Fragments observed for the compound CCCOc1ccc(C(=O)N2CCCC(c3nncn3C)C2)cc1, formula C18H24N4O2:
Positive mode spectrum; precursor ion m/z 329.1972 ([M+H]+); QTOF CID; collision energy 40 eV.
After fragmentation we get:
[93.034,6],
[121.029,100],
[163.076,31]
Ion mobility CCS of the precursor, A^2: 185.1
